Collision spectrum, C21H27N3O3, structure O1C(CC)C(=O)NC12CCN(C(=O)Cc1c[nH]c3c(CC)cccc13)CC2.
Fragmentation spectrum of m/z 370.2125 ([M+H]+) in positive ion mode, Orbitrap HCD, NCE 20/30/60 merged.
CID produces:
70.065	208
82.065	398
86.060	66
143.073	69
156.102	138
158.096	999
168.102	131
177.077	24
185.128	126
186.091	34
199.123	57
203.118	32
215.118	80
370.213	112
